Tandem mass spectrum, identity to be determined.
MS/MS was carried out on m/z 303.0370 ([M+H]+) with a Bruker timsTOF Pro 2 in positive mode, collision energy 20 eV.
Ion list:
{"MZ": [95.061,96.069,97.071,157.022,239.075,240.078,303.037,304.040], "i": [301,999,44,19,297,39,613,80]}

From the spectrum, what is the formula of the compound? C12H12ClFN2O2S. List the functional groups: benzene ring; pyrazole; aryl fluoride; aryl chloride. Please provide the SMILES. Cn1nccc1CS(=O)(=O)Cc1c(F)cccc1Cl.
